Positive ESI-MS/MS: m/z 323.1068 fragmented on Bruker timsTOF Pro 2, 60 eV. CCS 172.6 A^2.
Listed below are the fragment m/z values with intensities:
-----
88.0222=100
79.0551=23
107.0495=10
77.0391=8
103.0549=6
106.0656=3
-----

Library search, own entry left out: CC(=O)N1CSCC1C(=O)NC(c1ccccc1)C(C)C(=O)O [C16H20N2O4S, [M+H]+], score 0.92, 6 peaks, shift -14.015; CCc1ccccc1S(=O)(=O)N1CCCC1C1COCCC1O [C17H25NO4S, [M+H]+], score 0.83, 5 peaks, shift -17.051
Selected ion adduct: [M+H]+
Formulas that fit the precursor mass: C15H18N2O4S (+2.5 ppm), C8H18F3N4O4P (-7.0 ppm), C15H21ClF2OS (+7.9 ppm); 70 CHNOPSFCl formulas within 10 ppm
Based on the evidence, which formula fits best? C15H18N2O4S
Which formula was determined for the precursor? C15H19N2O4S+
Which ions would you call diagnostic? 77.0391 = phenyl
RDBE: 8
List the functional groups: carboxylic acid; amide; thioether; benzene ring
Proposed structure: CC(=O)N1CSCC1C(=O)NC(CC(=O)O)c1ccccc1
